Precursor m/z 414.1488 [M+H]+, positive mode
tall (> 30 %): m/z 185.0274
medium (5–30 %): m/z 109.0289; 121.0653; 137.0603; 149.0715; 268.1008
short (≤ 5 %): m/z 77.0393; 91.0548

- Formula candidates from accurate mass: C21H23N3O4S (+1.4 ppm), C24H22F3NS (-2.4 ppm), C19H23N7S2 (-10.0 ppm); 158 CHNOPSFCl formulas within 10 ppm
- Suggest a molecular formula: C21H23N3O4S
- Which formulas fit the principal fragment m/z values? 268.1008 C13H18NO3S+, 185.0274 C8H9O3S+, 121.0653 C8H9O+
- Substructures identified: sulfonamide, benzene ring, piperidine
- Structure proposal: CCOc1ccc(S(=O)(=O)N2CCCCC2c2nc(-c3ccccc3)no2)cc1
- Which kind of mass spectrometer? Bruker timsTOF Pro 2
- Collision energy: 40 eV
- Collision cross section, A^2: 199.5
